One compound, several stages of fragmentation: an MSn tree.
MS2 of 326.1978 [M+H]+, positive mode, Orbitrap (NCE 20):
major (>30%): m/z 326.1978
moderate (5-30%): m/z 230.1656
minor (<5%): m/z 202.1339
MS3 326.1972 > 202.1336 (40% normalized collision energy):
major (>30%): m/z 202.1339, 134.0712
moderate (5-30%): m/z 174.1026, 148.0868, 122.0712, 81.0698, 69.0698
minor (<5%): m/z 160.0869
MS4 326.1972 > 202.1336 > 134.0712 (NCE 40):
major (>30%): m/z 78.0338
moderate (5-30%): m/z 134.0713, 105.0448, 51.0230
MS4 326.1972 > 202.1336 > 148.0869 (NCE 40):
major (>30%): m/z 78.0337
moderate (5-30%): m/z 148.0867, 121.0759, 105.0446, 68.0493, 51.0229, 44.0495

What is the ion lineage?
C18H24N5O+ -(C6H8N2O)-> C12H16N3+ -(C5H8)-> C7H8N3+
C18H24N5O+ -(C6H8N2O)-> C12H16N3+ -(C4H6)-> C8H10N3+
1. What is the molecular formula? C18H23N5O
2. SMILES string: c1cnc(OCC2CCN(c3cc(C4CCC4)ncn3)CC2)cn1
